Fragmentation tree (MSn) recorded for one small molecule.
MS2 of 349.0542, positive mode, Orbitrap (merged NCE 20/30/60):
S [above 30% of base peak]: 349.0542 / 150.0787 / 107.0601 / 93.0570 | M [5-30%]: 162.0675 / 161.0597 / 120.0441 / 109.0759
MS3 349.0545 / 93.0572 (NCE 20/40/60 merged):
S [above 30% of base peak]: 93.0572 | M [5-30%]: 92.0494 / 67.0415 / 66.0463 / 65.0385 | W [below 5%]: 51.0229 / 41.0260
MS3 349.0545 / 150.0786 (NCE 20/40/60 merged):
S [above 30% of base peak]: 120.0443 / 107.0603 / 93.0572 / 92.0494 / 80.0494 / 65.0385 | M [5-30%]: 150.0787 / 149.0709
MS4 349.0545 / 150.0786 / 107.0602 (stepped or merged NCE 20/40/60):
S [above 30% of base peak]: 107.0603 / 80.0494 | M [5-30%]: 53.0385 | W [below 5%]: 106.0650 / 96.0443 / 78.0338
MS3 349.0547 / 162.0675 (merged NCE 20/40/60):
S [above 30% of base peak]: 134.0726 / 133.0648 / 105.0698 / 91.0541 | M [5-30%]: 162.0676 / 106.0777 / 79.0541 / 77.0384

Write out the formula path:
C16H18BrN2O2+, minus C10H11BrNO2 gives C6H7N+
C16H18BrN2O2+, minus C8H8BrO gives C8H10N2O+, minus C2H3O gives C6H7N2+
C16H18BrN2O2+, minus C6H8BrN2 gives C10H10O2+
{"adduct": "[M+H]+", "formula": "C16H17BrN2O2", "name": "2-(2-bromo-4,6-dimethylphenoxy)-N-(pyridin-3-ylmethyl)acetamide", "smiles": "Cc1cc(C)c(OCC(=O)NCc2cccnc2)c(Br)c1"}
